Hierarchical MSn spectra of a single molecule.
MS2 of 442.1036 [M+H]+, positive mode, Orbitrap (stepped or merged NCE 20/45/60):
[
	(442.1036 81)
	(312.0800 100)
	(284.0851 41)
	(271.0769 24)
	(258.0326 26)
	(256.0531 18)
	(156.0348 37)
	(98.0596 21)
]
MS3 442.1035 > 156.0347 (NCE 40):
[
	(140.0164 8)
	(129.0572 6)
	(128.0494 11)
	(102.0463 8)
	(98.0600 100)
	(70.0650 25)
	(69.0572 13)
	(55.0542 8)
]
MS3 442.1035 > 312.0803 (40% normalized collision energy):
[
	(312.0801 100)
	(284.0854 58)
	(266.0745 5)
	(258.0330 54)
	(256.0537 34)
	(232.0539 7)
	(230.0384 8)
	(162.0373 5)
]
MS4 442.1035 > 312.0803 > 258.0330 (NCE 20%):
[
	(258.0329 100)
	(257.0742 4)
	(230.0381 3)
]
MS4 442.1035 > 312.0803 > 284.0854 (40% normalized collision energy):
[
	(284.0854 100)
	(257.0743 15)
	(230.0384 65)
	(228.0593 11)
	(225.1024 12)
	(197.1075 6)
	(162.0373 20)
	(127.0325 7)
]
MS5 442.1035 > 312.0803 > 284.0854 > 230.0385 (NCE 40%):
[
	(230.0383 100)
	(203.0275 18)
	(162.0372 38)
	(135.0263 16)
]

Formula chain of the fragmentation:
C22H18F2N3O3S+ -(C6H4F2O)-> C16H14N3O2S+ -(C4H6)-> C12H8N3O2S+
C22H18F2N3O3S+ -(C6H4F2O)-> C16H14N3O2S+ -(CO)-> C15H14N3OS+ -(C4H6)-> C11H8N3OS+
{"formula": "C22H17F2N3O3S", "smiles": "Cc1c(C)nc2scc(-c3cccc(NC(=O)COc4ccc(F)cc4F)c3)n2c1=O"}
